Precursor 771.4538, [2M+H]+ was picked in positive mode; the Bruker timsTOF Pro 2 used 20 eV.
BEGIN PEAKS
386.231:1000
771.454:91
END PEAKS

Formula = C19H27N7O2
Fragments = 386.231 C19H28N7O2+
